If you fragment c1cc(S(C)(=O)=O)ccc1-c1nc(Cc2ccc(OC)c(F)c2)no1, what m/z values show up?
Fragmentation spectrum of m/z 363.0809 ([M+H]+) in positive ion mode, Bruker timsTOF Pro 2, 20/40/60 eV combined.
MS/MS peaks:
77.0389 (11, C6H5+), 93.0342 (17), 105.0340 (8, C7H5O+), 121.0294 (61), 139.0564 (86, C8H8FO+), 182.0618 (12), 183.0121 (100), 363.0823 (9, C17H16FN2O4S+)
